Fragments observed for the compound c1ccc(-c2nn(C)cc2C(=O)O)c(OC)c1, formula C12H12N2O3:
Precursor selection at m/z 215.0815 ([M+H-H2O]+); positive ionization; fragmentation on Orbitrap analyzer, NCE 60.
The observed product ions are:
HIGH at m/z 91.054, 129.044, 143.060, 171.055, 172.063, 199.050, 200.058.
MID at m/z 115.054.
